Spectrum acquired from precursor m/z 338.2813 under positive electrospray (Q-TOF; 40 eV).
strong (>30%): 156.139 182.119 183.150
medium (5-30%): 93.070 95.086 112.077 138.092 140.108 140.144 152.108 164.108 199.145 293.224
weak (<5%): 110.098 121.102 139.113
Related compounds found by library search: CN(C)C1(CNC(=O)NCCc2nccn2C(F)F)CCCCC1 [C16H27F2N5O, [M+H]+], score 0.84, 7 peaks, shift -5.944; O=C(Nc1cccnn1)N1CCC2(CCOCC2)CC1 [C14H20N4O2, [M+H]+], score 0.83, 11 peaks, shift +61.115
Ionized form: [M+H]+
Which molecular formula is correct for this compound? C19H35N3O2
Determine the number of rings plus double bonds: 4
So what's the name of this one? N-{4-[(dimethylamino)methyl]cyclohexyl}-3-oxa-9-azaspiro[5.5]undecane-9-carboxamide
Which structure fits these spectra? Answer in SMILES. CN(C)CC1CCC(NC(=O)N2CCC3(CCOCC3)CC2)CC1
